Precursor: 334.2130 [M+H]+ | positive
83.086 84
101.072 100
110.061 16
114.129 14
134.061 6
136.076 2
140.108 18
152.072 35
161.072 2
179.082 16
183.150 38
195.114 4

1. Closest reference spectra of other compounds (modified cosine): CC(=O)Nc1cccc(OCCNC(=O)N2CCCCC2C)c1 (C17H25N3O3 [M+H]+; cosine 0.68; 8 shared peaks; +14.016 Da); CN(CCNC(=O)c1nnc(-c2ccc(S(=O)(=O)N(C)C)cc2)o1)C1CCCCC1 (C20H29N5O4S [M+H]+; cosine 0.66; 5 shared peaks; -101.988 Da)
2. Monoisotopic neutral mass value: 333.2052
3. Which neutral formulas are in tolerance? C18H27N3O3 (+1.4 ppm), C12H28N7O2P (+4.5 ppm), C11H24FN9O2 (+6.1 ppm), C18H27F4N (-6.7 ppm), C13H25F2N7O (-9.4 ppm); 17 CHNOPSFCl formulas within 10 ppm
4. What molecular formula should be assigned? C18H27N3O3
5. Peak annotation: 183.150 C10H19N2O+, 152.072 C8H10NO2+, 140.108 C8H14NO+, 101.072 C4H9N2O+, 83.086 C6H11+
6. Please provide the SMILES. CC(=O)Nc1cccc(OCCNC(=O)N(C)C2CCCCC2)c1
7. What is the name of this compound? N-[3-(2-{[cyclohexyl(methyl)carbamoyl]amino}ethoxy)phenyl]acetamide
8. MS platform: Bruker timsTOF Pro 2
9. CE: 40 eV
10. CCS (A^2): 175.5
